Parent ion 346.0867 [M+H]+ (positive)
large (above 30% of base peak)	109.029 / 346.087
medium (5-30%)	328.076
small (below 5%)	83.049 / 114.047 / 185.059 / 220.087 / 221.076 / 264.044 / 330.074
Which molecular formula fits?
C16H15N3O4S
Fragmentation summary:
328.076 C16H14N3O3S+; 264.044 C11H10N3O3S+; 109.029 C6H5O2+
Which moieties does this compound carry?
amide, sulfone, benzene ring, furan, pyrazole
Output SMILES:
c1cccc(S(C)(=O)=O)c1-n1cc(NC(=O)c2ccoc2C)cn1
Instrument:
Bruker timsTOF Pro 2
CE:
20/40/60 eV combined
CCS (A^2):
181.1
